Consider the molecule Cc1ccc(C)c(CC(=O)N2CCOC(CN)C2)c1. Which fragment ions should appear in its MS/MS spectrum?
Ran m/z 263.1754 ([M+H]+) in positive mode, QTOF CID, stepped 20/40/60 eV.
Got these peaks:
large: 117.1028 [C5H13N2O+], 119.0861 [C9H11+], 263.1761 [C15H23N2O2+]
medium: 77.0393 [C6H5+], 91.0549 [C7H7+], 100.0763 [C5H10NO+], 117.0705 [C9H9+], 246.1499 [C15H20NO2+]
